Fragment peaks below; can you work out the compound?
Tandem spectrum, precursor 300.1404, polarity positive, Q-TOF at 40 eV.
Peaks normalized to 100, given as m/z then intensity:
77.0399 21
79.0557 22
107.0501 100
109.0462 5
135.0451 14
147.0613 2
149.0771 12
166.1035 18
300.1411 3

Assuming [M+H]+, what neutral mass results? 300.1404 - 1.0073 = 299.1331 Da.
28 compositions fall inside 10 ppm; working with C18H18FNO2 (+3.2 ppm; RDBE 10).
Assigned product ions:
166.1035 C10H13FN+, loss of C8H6O2
149.0771 C10H10F+, loss of C8H9NO2
135.0451 C8H7O2+, loss of C10H12FN
109.0462 C7H6F+, loss of C11H13NO2; fluorobenzyl
Explained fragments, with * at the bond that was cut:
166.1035 *N1CCC(c2cccc(F)c2)C1
149.0771 *CCC(C*)c1cccc(F)c1
135.0451 *C(=O)Cc1ccccc1O
109.0462 *C(*)c1cccc(F)c1
Identified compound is 1-[3-(3-fluorophenyl)pyrrolidin-1-yl]-2-(2-hydroxyphenyl)ethan-1-one; C18H18FNO2; Oc1ccccc1CC(=O)N1CCC(c2cccc(F)c2)C1
